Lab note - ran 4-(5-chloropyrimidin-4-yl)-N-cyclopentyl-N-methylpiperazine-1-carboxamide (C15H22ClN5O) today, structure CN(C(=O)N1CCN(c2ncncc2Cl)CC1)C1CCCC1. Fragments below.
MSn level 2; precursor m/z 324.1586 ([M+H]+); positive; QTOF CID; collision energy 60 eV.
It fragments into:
**0-5%** 87.995, 93.045 [C5H5N2+], 115.006 [C4H4ClN2+], 127.087 [C6H11N2O+], 144.033 [C5H7ClN3+], 183.044 [C7H8ClN4+]
**5-30%** 102.011, 103.006, 120.057, 130.017 [C4H5ClN3+], 142.017 [C5H5ClN3+], 156.033 [C6H7ClN3+]
**30-100%** 129.022
CCS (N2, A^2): 175.4
